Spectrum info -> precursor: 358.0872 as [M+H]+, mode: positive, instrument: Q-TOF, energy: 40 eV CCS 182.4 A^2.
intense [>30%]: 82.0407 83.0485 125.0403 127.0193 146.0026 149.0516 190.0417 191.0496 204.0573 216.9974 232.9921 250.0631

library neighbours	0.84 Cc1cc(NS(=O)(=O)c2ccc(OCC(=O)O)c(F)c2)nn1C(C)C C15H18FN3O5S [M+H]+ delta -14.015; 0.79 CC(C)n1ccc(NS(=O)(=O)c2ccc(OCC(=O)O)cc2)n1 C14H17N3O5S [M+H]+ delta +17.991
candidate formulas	C14H16FN3O5S (+1.3 ppm), C9H19F4N3O3S2 (-1.3 ppm), C15H18ClFN3O2P (-2.8 ppm), C15H17FNO6P (+6.1 ppm); 114 CHNOPSFCl formulas within 10 ppm
formula	C14H16FN3O5S
groups	carboxylic acid; sulfonamide; benzene ring; pyrazole; aryl fluoride
smiles	CC(C)n1ccc(NS(=O)(=O)c2ccc(OCC(=O)O)c(F)c2)n1
